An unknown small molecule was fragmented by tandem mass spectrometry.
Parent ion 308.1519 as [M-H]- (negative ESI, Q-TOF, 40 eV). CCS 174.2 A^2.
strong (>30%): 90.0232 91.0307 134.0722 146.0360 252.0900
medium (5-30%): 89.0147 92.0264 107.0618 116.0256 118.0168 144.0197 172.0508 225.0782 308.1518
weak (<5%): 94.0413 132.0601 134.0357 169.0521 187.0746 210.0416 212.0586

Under [M-H]-, neutral M equals 308.1519 + 1.0073 = 309.1592 Da.
Within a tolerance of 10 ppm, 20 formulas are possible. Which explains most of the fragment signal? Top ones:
C17H19N5O +0.7 ppm, 99%
C14H20FN5O2 -3.0 ppm, 97%
C15H24N3O2P -4.6 ppm, 99%
C12H19F4N5 +4.9 ppm, 89%
C16H24ClN3O -5.2 ppm, 95%
Rather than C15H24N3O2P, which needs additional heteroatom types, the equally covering C17H19N5O is selected (+0.7 ppm, RDBE 11).
Assign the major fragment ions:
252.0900 C13H10N5O-, loss of C4H8
146.0360 C7H4N3O-, loss of C10H14N2
134.0722 C7H8N3-, loss of C10H10N2O
116.0256 C6H2N3-, loss of C11H16N2O
107.0618 C6H7N2-, loss of C11H11N3O
91.0307 C5H3N2-, loss of C12H15N3O
90.0232 C5H2N2-, loss of C12H16N3O
Proposed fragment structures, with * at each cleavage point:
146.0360 *CN(*)C(=O)c1ccc(C#N)[nH]1
107.0618 *c1nccn1C1CC1
91.0307 *c1ccc(C#N)[nH]1
90.0232 *c1ccc(C#N)[nH]1
The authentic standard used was 5-[2-(1-cyclopropyl-1H-imidazol-2-yl)-3,3-dimethylazetidine-1-carbonyl]-1H-pyrrole-2-carbonitrile, C17H19N5O, SMILES CC1(C)CN(C(=O)c2ccc(C#N)[nH]2)C1c1nccn1C1CC1.
